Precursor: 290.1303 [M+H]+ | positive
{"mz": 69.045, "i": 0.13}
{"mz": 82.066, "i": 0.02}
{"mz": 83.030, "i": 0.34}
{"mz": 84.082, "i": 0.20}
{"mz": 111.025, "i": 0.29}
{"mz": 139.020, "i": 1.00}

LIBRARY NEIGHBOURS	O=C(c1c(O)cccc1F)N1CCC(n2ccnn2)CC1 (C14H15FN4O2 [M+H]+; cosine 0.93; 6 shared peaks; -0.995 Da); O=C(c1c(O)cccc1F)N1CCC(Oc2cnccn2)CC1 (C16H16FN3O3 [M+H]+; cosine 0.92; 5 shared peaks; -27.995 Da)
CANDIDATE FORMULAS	C15H16FN3O2 (+1.3 ppm), C7H20FN5O4S (+3.5 ppm), C10H16F5N3O (+5.8 ppm), C9H21ClFN3O4 (+8.9 ppm); 26 CHNOPSFCl formulas within 10 ppm
FORMULA	C15H16FN3O2
FRAGMENTS	139.020 C7H4FO2+, 111.025 C6H4FO+, 84.082 C5H10N+, 83.030 C5H4F+, 69.045 C3H5N2+
RDBE	9
SMILES	O=C(c1ccc(F)cc1O)N1CCC(n2ccnc2)CC1
INSTRUMENT	Bruker timsTOF Pro 2
COLLISION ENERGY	60 eV
CCS	164.5
